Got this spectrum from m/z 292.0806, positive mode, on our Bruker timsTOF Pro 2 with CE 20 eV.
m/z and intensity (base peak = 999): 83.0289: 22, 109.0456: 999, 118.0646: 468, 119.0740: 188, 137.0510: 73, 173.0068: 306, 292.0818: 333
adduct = [M+H-NH3]+
formula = C15H17FN2O2S
fragments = 173.0068 C7H6FO2S+, 118.0646 C8H8N+, 109.0456 C7H6F+
smiles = Cc1c(F)cccc1S(=O)(=O)NCC(N)c1ccccc1
name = N-(2-amino-2-phenylethyl)-3-fluoro-2-methylbenzene-1-sulfonamide
